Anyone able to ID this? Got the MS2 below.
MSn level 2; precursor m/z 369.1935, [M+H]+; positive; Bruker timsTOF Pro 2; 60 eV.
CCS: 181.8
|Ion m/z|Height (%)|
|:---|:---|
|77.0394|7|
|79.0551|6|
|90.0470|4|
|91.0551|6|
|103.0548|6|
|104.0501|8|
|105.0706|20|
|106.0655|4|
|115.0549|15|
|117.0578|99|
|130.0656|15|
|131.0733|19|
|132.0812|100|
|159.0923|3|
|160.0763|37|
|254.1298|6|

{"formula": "C20H24N4O3", "smiles": "COCc1nnc(C23CCC2CCN3C(=O)c2ccc(C3CC3)nc2C)o1"}
